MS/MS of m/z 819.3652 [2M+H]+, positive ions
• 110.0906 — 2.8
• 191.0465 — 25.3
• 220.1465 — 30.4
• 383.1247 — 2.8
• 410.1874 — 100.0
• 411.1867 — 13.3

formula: C18H27N5O4S
precursor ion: C36H55N10O8S2+
smiles: NC(=O)c1ccc(N2CCCCC2)c(NC(=O)C2CCN(S(N)(=O)=O)CC2)c1
instrument: Bruker timsTOF Pro 2
collision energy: 60 eV
ccs: 273.8
